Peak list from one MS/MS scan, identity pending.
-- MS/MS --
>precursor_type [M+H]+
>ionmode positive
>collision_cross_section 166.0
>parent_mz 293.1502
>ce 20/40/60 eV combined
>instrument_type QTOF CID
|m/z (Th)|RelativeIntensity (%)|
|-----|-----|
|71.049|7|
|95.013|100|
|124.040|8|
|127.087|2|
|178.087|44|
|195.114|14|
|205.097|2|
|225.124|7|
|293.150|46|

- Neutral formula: C15H20N2O4
- Please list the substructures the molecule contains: amide; piperidine; furan
- SMILES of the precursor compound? O=C(NC1CCN(C(=O)c2ccco2)CC1)C1CCCO1
